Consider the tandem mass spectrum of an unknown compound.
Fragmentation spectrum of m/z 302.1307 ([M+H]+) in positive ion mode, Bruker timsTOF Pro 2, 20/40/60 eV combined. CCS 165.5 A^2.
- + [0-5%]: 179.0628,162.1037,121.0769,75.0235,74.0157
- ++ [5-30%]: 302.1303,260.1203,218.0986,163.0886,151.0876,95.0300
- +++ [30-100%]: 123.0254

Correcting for [M+H]+, the parent compound comes out at 302.1307 - 1.0073 = 301.1234 Da.
formula_candidates=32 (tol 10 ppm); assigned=C16H16FN3O2; error=+2.6 ppm; rdbe=10
Observed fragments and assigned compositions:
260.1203 C14H15FN3O+, loss of C2H2O
218.0986 C13H13FNO+, loss of C3H4N2O
123.0254 C7H4FO+, loss of C9H13N3O
95.0300 C6H4F+, loss of C10H13N3O2
Structural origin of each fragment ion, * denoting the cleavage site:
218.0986 *C12CCC1CCN2C(=O)c1ccccc1F
123.0254 *C(=O)c1ccccc1F
95.0300 *c1ccccc1F
So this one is rac-(1R,5R)-2-(2-fluorobenzoyl)-1-(5-methyl-1,3,4-oxadiazol-2-yl)-2-azabicyclo[3.2.0]heptane, C16H16FN3O2, with SMILES Cc1nnc(C23CCC2CCN3C(=O)c2ccccc2F)o1.
